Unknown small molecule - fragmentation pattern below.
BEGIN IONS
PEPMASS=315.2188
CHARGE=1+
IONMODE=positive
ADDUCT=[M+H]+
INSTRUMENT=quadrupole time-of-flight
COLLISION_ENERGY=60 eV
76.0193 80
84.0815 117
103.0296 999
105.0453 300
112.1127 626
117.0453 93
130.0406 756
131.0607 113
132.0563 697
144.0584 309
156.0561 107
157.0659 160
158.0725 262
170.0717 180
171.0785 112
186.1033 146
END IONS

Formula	C18H26N4O
Smiles	N#Cc1ccc(N2CCC(OCCN3CCCCC3)CC2)cn1
